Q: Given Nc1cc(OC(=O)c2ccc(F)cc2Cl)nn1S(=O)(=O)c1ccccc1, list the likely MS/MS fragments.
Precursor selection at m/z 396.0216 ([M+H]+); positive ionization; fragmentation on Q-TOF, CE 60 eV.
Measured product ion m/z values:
108.985	9
128.991	45
156.986	100
Ion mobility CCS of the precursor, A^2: 182.6
